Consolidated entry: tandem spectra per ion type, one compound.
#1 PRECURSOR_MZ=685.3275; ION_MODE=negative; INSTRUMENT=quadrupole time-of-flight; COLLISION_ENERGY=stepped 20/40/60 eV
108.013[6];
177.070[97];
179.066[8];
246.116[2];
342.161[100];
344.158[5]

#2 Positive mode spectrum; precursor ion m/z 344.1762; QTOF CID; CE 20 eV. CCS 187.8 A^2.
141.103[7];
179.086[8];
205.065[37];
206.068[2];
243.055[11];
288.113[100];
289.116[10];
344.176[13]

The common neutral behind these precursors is 343.1674 from 685.3275 as [2M-H]-, 343.1689 from 344.1762 as [M+H]+.
FORMULA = C14H25N5O3S
FRAGMENTS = from the [2M-H]- precursor, 342.161 C14H24N5O3S-, 177.070 C6H13N2O2S-, 108.013 C2H6NO2S-
SMILES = CCNS(=O)(=O)C1CCN(C(=O)Nc2cnn(C(C)(C)C)c2)C1
